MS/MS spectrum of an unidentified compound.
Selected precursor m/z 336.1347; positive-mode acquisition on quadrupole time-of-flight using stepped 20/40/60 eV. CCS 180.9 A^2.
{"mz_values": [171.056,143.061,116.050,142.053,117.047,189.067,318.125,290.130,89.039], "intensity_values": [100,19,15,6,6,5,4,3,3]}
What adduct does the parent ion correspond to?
[M+H]+
What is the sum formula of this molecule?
C19H17N3O3
SMILES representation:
O=C(NCC(C(=O)O)c1ccccc1)c1ccc(-n2cccn2)cc1
Common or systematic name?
2-phenyl-3-{[4-(1H-pyrazol-1-yl)phenyl]formamido}propanoic acid
